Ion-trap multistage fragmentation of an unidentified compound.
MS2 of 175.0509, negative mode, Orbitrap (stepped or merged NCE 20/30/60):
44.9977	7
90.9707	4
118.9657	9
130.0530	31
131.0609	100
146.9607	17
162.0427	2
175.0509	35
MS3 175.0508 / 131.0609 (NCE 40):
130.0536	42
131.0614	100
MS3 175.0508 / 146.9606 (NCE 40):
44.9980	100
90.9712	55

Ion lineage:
C9H7N2O2-, minus CO2 gives C8H7N2-
adduct	[M-H]-
formula	C9H8N2O2
smiles	OC(=O)c1cccc2[nH]c(C)nc12
